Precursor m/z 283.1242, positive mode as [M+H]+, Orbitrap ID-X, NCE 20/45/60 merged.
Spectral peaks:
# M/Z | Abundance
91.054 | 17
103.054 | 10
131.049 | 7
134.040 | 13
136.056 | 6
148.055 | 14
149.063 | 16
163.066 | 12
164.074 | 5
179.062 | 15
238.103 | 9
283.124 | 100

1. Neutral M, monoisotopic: 282.1168
2. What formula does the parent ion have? C17H16FN2O+
3. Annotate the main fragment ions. 238.103 C16H13FN+, 179.062 C9H8FN2O+, 163.066 C9H8FN2+, 149.063 C9H8FN+, 148.055 C9H7FN+, 134.040 C8H5FN+, 103.054 C8H7+, 91.054 C7H7+
4. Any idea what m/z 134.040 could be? C8H5FN+
5. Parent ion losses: CH3NO (formamide (or NH3 + CO)) to 238.103
6. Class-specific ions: 91.054 = benzyl/tropylium
7. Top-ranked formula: C17H15FN2O
8. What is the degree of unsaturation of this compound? 11
9. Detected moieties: lactam, benzene ring, aryl fluoride
10. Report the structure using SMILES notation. CC1=NC(Cc2ccccc2)C(=O)Nc2ccc(F)cc21
